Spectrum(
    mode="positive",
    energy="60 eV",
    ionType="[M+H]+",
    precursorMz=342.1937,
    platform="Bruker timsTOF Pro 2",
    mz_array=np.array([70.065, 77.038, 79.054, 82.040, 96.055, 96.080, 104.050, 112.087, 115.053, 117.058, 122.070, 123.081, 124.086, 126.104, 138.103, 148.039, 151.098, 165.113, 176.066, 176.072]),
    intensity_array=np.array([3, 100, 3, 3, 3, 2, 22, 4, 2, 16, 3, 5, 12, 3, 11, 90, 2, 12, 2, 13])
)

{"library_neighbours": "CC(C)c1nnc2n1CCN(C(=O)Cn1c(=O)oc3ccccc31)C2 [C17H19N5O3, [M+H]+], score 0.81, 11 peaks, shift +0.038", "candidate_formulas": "C15H32FNO2S2 (+1.7 ppm), C12H25F2N5O4 (-3.0 ppm), C9H25FN9O2P (+3.3 ppm), C18H23N5O2 (+3.7 ppm), C14H28FNO7 (+4.2 ppm); 30 CHNOPSFCl formulas within 10 ppm", "formula": "C18H23N5O2", "diagnostic_ions": "77.038 = phenyl", "groups": "tertiary amine; benzene ring", "smiles": "CC(C)c1nnc2n1CCN(CCCn1c(=O)oc3ccccc31)C2"}
